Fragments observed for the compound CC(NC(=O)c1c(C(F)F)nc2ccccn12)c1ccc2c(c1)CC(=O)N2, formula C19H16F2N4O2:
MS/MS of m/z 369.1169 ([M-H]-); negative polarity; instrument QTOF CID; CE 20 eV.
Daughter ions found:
(369.1169 386)[C19H15F2N4O2-]  (201.0665 60)[C11H9N2O2-]  (167.0424 649)[C8H5F2N2-]  (158.0607 999)[C10H8NO-]
CCS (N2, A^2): 190.3
